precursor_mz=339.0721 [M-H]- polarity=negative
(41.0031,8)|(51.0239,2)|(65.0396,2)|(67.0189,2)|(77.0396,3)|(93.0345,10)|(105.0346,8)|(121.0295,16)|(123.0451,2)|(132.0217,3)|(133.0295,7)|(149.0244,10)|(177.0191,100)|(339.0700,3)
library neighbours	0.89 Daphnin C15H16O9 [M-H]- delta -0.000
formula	C15H16O9
fragments	177.0191 C9H5O4-, 149.0244 C8H5O3-, 41.0031 C2HO-
class	Coumarin glycosides
np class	Shikimates and Phenylpropanoids / Coumarins
name	Daphnetin-8-glucoside
smiles	O=c1ccc2ccc(O)c(OC3OC(CO)C(O)C(O)C3O)c2o1
main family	Thymelaeaceae
instrument	Orbitrap ID-X, MSn scans merged into one pseudo-MS2
collision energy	NCE 20/30/40/60 merged
